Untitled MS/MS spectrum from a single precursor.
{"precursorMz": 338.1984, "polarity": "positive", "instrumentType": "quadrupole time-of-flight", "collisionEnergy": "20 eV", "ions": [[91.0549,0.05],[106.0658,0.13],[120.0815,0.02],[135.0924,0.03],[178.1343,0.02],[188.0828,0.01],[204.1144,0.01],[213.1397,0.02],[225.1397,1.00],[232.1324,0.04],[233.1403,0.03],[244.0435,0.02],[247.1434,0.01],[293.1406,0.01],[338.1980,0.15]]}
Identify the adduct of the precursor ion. [M+H]+
What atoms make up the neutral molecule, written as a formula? C19H23N5O
Resolved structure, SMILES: CC(c1ccccn1)N(Cc1ccccc1)Cc1nc(N(C)C)no1
